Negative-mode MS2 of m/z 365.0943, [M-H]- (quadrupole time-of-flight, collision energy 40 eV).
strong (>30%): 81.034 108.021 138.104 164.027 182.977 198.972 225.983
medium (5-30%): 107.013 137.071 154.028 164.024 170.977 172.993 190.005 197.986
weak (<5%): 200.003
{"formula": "C17H20Cl2N4O", "smiles": "CC(C)(C)n1cc(NC(=O)N2CCc3c(Cl)cc(Cl)cc3C2)cn1"}
